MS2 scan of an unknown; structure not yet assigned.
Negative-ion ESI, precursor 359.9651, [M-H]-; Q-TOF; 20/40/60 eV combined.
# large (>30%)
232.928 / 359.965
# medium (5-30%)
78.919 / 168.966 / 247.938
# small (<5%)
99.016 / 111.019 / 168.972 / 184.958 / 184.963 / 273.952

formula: C11H12BrN3O4S
groups: sulfonamide, benzene ring, aryl bromide
smiles: Cc1cc(S(=O)(=O)NCCc2nc(=O)o[nH]2)ccc1Br
